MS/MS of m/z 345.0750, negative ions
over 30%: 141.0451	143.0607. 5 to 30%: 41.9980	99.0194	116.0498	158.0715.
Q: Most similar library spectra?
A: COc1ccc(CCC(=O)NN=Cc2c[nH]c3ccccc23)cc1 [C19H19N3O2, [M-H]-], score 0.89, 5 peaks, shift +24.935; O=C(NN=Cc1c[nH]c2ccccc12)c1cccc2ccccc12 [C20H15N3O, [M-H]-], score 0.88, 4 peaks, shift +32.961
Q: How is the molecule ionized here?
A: [M+Cl]-
Q: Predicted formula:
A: C16H14N4O3
Q: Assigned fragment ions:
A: 143.0607 C9H7N2-; 141.0451 C9H5N2-; 99.0194 C3H3N2O2-
Q: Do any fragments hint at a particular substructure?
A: 41.9980 = cyanate
Q: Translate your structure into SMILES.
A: O=C(NCC(=O)NN=Cc1c[nH]c2ccccc12)c1ccco1
Q: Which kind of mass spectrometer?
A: Orbitrap ID-X
Q: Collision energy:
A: 60% (normalized)
